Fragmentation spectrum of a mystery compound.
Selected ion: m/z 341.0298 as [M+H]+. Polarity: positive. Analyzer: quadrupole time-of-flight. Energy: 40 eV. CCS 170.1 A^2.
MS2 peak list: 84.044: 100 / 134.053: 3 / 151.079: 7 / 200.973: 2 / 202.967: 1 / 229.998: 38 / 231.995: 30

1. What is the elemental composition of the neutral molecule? C14H14BrFN2O2
2. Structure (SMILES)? O=C1CCC(C(=O)N2CCc3c(Br)ccc(F)c3C2)N1
